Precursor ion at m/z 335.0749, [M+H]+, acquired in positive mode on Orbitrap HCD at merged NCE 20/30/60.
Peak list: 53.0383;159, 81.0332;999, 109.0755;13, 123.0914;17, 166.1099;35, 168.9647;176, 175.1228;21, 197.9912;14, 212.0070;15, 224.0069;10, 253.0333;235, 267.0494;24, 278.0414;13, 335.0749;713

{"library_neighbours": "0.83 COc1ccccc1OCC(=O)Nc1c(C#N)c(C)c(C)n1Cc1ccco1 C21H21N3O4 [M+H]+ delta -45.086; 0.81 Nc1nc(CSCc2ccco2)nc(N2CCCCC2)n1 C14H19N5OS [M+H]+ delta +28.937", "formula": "C16H19BrN2O", "precursor_ion": "C16H20BrN2O+", "fragments": "253.0333 C11H14BrN2+, 168.9647 C7H6Br+, 166.1099 C9H14N2O+, 81.0332 C5H5O+, 53.0383 C4H5+", "smiles": "Brc1ccccc1CN1CCN(Cc2ccco2)CC1"}
